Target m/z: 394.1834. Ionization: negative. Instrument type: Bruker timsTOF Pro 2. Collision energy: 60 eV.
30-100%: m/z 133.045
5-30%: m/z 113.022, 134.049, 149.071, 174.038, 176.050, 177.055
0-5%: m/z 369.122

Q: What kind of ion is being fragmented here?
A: [M+HCOO]-
Q: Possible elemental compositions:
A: C20H25F2NO2 (-0.4 ppm), C23H24FNO (+2.9 ppm), C15H23N7O3 (-3.0 ppm), C15H28F5NS (-3.0 ppm), C11H27N9S2 (+6.1 ppm); 34 CHNOPSFCl formulas within 10 ppm
Q: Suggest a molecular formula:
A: C20H25F2NO2
Q: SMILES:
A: O=C(NC1CCOC2(CCCCC2)C1)C1CC1c1ccc(F)cc1F
